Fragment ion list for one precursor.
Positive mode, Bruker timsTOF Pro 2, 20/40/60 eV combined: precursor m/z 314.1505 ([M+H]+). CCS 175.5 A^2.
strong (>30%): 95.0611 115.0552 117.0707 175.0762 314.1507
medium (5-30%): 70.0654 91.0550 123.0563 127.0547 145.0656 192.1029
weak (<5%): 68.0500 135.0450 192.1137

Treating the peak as [M+H]+ leaves a neutral of 314.1505 - 1.0073 = 313.1432 Da.
10 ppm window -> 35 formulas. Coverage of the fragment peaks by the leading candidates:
C10H19N9OS -0.3 ppm, 100%
C17H19N3O3 +1.9 ppm, 100%
C11H20N7O2P +5.2 ppm, 100%
C10H16FN9O2 +6.8 ppm, 100%
C14H23N3O3S -8.9 ppm, 100%
Coverage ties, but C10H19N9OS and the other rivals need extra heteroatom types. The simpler C17H19N3O3 is right (+1.9 ppm; RDBE 10).
Can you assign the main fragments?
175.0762 C11H11O2+, loss of C6H9N3O
117.0707 C9H9+, loss of C8H11N3O3
115.0552 C9H7+, loss of C8H13N3O3
95.0611 C5H7N2+, loss of C12H13NO3
70.0654 C4H8N+, loss of C13H12N2O3; pyrrolinium (proline/pyrrolidine immonium)
Each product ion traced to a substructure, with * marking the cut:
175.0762 *CCCC(*)c1ccc2c(c1)OCO2
95.0611 *Cc1cnn(C)c1
70.0654 *C1CCCN1*
This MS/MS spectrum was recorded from Cn1cc(CC(=O)N2CCCC2c2ccc3c(c2)OCO3)cn1, which has the formula C17H19N3O3.
Some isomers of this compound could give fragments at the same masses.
